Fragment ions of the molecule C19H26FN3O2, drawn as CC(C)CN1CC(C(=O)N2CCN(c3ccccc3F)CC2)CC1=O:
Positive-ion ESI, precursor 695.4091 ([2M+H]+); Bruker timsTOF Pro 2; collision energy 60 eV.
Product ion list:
high: 86.0969 [C5H12N+]; 137.1081; 263.1190 [C14H16FN2O2+] | mid: 71.0497 [C4H7O+]; 112.1119 [C7H14N+]; 235.1441 [C13H19N2O2+]; 348.2077 [C19H27FN3O2+] | low: 95.0881; 116.0719; 126.0554 [C6H8NO2+]
